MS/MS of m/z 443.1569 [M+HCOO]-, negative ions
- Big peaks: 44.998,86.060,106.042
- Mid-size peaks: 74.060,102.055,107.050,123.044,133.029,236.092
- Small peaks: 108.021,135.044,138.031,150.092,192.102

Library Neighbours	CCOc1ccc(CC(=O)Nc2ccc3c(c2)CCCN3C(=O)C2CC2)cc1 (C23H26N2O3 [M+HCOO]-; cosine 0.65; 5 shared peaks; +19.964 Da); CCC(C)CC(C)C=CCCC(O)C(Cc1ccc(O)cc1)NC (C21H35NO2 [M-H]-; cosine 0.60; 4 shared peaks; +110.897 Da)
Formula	C20H22N4O5
Precursor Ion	C21H23N4O7-
Rdbe	12
Name	Camostat Mesilate
Smiles	CN(C)C(=O)COC(=O)Cc1ccc(OC(=O)c2ccc(N=C(N)N)cc2)cc1
Instrument	Orbitrap ID-X
Collision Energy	NCE 60%
